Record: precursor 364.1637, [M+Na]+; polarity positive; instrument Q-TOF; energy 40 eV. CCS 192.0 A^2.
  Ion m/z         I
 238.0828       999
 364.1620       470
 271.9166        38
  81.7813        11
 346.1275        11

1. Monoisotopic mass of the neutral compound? 341.1739
2. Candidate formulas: C19H23N3O3 (+1.6 ppm), C16H30ClF2NS (-3.2 ppm), C17H22F3N3O (+8.7 ppm); 42 CHNOPSFCl formulas within 10 ppm
3. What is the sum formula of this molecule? C19H23N3O3
4. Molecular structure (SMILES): C1CC2(CNC(=O)c3ccccc3OCc3noc(C)n3)CCC1C2
